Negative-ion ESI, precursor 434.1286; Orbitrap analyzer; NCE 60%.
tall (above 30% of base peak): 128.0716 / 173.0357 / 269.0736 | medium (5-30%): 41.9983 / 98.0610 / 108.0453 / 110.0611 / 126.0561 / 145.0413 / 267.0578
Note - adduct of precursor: [M+Cl]-
Formula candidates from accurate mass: C21H22FN3O4 (-0.6 ppm), C22H26NO4P (-1.9 ppm), C16H22F5N3O3 (+2.7 ppm), C18H22N7O2P (+4.9 ppm); 61 CHNOPSFCl formulas within 5 ppm
Assigned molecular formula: C21H22FN3O4
Which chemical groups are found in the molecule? amide, benzene ring, aryl fluoride
Write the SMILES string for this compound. NC(=O)C1(CNC(=O)c2cccc(NC(=O)c3ccc(F)cc3)c2)CCOCC1
